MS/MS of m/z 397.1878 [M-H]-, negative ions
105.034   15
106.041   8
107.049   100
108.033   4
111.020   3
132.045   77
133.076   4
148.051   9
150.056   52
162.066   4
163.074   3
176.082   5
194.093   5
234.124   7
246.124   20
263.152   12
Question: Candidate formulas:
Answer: C17H31FO9 (-0.3 ppm), C21H26N4O4 (-0.8 ppm), C14H28F6N4S (+3.0 ppm), C18H32F2O5S (+3.1 ppm), C22H32F2S2 (+9.4 ppm); 87 CHNOPSFCl formulas within 10 ppm
Question: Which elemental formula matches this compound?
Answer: C21H26N4O4
Question: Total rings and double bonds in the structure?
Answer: 11
Question: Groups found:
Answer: amide, phenol, benzene ring, morpholine, pyrazole
Question: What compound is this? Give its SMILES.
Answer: Cc1cccc(C(=O)NCC2CCn3ncc(C(=O)N4CCOCC4)c3C2)c1O
Question: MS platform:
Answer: Bruker timsTOF Pro 2
Question: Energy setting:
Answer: 60 eV
Question: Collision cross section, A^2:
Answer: 194.4
